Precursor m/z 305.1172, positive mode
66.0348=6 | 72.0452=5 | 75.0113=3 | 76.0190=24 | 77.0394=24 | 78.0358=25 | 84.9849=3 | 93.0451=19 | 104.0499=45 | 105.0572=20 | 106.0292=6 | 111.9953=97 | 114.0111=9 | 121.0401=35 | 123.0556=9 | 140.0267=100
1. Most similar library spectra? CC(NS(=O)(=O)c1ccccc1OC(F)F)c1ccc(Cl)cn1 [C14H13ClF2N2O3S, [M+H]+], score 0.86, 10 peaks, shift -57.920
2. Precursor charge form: [M+H]+
3. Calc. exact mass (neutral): 304.1091
4. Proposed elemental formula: C15H17ClN4O
5. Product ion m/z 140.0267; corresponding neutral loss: C8H11N3O
6. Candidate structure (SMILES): CC(Nc1ccc(C(=O)N(C)C)cn1)c1ccc(Cl)cn1
7. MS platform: Bruker timsTOF Pro 2
8. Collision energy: 60 eV
9. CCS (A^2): 174.5
